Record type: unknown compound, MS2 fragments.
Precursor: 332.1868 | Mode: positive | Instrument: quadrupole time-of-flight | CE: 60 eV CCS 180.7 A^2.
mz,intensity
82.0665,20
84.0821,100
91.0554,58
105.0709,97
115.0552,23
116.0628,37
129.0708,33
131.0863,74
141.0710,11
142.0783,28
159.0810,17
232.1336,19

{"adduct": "[M+H]+", "formula": "C19H25NO4", "smiles": "Cc1ccc(C2OCCCC2C(=O)N2CCC(C)(C(=O)O)C2)cc1"}
